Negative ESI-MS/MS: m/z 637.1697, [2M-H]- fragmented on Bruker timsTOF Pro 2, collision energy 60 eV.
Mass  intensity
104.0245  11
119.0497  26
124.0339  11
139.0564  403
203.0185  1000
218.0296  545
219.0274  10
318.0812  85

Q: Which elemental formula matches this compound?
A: C13H18FNO5S
Q: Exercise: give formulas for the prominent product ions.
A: 218.0296 C8H9FNO3S-, 203.0185 C8H8FO3S-, 139.0564 C8H8FO-
Q: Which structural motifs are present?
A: carboxylic acid, methoxy, sulfonamide, benzene ring, aryl fluoride
Q: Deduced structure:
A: COc1ccc(S(=O)(=O)NC(C(=O)O)C(C)C)c(C)c1F
